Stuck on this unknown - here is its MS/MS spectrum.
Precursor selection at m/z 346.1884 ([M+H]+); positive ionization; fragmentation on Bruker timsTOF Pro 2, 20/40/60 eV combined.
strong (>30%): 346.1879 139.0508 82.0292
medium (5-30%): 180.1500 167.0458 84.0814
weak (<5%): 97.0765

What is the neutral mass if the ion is [M+H]+? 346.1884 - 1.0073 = 345.1811 Da.
Considering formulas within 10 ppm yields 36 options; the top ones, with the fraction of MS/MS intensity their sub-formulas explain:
C14H24FN5O4 -0.3 ppm, 100%
C15H28N3O4P -1.8 ppm, 100%
C17H23N5O3 +3.0 ppm, 100%
C12H24ClN9O +5.5 ppm, 100%
Parsimony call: C17H23N5O3 (+3.0 ppm, RDBE 9) beats C14H24FN5O4, which covers the fragments equally but needs more heteroatom kinds.
Subformula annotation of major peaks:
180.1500 C10H18N3+, loss of C7H6N2O3
167.0458 C7H7N2O3+, loss of C10H17N3
139.0508 C6H7N2O2+, loss of C11H17N3O
84.0814 C5H10N+, loss of C12H14N4O3; tetrahydropyridinium (piperidine type)
82.0292 C4H4NO+, loss of C13H20N4O2
Pieces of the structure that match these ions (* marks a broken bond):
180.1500 *N1CCCC(n2nc(C)cc2C)C1
167.0458 *C(=O)Cn1ccc(=O)n(C)c1=O
139.0508 *Cn1ccc(=O)n(C)c1=O
84.0814 *C1CCCN(*)C1
Confirmed: Cn1c(=O)ccn(CC(=O)N2CCCC(n3nc(C)cc3C)C2)c1=O (C17H23N5O3).
